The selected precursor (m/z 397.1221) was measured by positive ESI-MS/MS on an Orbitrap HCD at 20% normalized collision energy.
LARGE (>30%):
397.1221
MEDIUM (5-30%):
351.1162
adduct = [M+H]+
neutral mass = 396.1144
formula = C21H20N2O4S
fragments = 351.1162 C20H19N2O2S+
neutral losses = CH2O2 (formic acid (or H2O + CO)) to 351.1162
class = Carboxylic acids and derivatives / Amino acids, peptides, and analogues
smiles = COc1cccc(-c2nc(C)c(C(=O)NC(Cc3ccccc3)C(=O)O)s2)c1
name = EiM08-12838
